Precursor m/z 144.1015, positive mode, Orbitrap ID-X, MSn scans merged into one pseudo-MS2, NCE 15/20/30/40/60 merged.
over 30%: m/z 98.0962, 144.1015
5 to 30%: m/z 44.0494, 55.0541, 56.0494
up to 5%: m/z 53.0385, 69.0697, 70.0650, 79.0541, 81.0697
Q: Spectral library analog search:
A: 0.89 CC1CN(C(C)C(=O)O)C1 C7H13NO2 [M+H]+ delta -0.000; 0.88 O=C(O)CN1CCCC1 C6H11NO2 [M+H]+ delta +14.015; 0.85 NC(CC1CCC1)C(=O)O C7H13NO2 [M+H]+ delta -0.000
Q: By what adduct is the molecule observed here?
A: [M+H]+
Q: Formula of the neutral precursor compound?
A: C7H13NO2
Q: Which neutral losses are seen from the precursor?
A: CH2O2 (formic acid (or H2O + CO)) to 98.0962
Q: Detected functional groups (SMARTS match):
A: carboxylic acid, secondary amine
Q: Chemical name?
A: azepane-2-carboxylic acid
Q: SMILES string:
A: O=C(O)C1CCCCCN1
